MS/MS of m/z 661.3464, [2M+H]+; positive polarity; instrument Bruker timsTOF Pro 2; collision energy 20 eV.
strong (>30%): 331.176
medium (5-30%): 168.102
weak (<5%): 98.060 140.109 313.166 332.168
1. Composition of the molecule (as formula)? C17H22N4O3
2. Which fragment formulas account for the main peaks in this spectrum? 331.176 C17H23N4O3+; 168.102 C9H14NO2+; 140.109 C8H14NO+
3. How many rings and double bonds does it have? 9
4. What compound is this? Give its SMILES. C1CCC(=O)N1C(C(=O)Nc1cc(-c2ccc(C)o2)n[nH]1)C(C)C
